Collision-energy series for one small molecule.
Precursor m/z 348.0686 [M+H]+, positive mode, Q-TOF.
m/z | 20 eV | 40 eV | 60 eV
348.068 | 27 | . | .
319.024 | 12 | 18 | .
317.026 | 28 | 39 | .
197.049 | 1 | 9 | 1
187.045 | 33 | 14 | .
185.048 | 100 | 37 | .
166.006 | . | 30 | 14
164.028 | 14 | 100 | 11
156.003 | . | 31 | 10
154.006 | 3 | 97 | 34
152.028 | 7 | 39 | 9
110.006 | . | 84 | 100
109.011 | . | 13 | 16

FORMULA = C15H14ClN5OS
NAME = 2-chloro-N-methyl-4-({[3-(thiophen-2-yl)-1H-1,2,4-triazol-5-yl]methyl}amino)benzamide
SMILES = CNC(=O)c1ccc(NCc2nc(-c3cccs3)n[nH]2)cc1Cl
